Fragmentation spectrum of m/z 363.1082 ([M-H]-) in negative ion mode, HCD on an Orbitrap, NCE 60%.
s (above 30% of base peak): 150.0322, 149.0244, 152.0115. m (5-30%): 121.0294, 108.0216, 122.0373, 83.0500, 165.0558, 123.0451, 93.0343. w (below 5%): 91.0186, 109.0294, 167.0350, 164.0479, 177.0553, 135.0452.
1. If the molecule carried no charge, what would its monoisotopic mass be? 364.1158
2. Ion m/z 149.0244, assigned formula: C8H5O3-
3. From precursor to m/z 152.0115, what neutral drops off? C11H15O4
4. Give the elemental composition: C18H20O8
5. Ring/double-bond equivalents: 9
6. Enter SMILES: COc1cc(C(=O)O)ccc1Oc1ccc(C(O)C(O)CO)cc1OC
